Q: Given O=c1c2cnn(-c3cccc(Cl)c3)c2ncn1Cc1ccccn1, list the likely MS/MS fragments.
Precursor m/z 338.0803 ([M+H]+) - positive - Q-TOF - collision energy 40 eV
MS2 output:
BEGIN PEAKS
65.039 53
92.050 999 (C6H6N+)
220.028 37
230.012 54 (C11H5ClN3O+)
302.103 27 (C17H12N5O+)
338.081 90 (C17H13ClN5O+)
END PEAKS
